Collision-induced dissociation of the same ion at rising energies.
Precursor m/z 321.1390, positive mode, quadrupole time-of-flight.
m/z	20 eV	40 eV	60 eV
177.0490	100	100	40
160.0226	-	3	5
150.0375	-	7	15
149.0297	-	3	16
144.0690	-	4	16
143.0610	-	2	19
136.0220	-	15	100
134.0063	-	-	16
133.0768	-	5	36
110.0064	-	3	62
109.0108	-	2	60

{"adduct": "[M+H]+", "fragments": "177.0490 C9H9N2S+; 134.0063 C7H4NS+; 133.0768 C8H9N2+", "formula": "C15H20N4O2S", "smiles": "N(C)(CCN1CCOC1=O)Cc1cn(C)nc1-c1cccs1"}
